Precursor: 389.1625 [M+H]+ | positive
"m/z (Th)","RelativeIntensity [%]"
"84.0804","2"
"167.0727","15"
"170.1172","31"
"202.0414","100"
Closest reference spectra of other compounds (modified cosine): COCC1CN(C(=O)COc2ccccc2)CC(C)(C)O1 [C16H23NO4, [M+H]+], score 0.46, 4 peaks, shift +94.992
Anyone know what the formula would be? C21H25ClN2O3
From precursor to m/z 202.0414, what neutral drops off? C9H17NO3
Present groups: carboxylic acid; tertiary amine; benzene ring; pyridine; piperidine; aryl chloride
Annotation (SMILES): O=C(O)CCCN1CCC(OC(c2ccc(Cl)cc2)c2ccccn2)CC1
Give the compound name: Bepotastine
MS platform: Orbitrap ID-X
Collision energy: NCE 30%
